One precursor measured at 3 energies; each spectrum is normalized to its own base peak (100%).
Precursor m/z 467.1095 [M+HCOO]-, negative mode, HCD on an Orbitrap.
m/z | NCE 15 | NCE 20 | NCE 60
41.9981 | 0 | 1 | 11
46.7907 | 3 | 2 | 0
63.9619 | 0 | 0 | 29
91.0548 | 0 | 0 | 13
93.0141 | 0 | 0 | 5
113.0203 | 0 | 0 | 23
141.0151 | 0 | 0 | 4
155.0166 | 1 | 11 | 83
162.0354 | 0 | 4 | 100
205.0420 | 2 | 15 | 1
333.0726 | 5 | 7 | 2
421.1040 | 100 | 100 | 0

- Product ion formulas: 421.1040 C20H19F2N2O4S-; 205.0420 C10H6FN2O2-; 91.0548 C7H7-; 63.9619 O2S-; 41.9981 CNO-
- Composition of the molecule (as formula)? C20H20F2N2O4S
- Annotated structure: Cc1ccc(S(=O)(=O)CCCN2C(=O)NC(C)(c3ccc(F)cc3F)C2=O)cc1
